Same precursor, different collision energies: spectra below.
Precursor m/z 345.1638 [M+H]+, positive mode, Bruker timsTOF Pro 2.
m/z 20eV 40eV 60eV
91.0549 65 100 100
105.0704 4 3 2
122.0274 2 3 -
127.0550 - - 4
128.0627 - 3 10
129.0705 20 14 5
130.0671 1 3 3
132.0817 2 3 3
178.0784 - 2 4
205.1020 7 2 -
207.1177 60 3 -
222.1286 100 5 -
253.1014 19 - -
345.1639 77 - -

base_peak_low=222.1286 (C16H16N+); base_peak_high=91.0549 (C7H7+)
Q: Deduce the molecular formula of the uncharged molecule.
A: C19H24N2O2S
Q: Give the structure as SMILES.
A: C(c1ccccc1)C1c2ccccc2CCN1S(=O)(=O)N(C)CC
